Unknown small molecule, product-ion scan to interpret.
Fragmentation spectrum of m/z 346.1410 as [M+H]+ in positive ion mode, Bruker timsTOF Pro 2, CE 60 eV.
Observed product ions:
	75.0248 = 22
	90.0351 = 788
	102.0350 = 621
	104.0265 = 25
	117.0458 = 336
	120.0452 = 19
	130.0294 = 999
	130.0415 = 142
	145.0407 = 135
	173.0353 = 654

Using [M+H]+, the arithmetic 346.1410 - 1.0073 gives 345.1337 Da for M.
61 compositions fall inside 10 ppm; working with C17H19N3O5 (+3.6 ppm; RDBE 10).
Key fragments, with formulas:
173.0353 C9H5N2O2+, loss of C8H15NO3
145.0407 C8H5N2O+, loss of C9H15NO4
130.0294 C8H4NO+, loss of C9H16N2O4
117.0458 C7H5N2+, loss of C10H15NO5
102.0350 C7H4N+, loss of C10H16N2O5
90.0351 C6H4N+, loss of C11H16N2O5
Cleaved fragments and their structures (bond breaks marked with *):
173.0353 *C(=O)c1ccccc1-c1nc(*)no1
145.0407 *c1noc(-c2ccccc2*)n1
Pretty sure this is CC(C)c1noc(-c2ccccc2C(=O)N2CCOC(C(=O)O)C2)n1 - formula checks out as C17H19N3O5.
Stereo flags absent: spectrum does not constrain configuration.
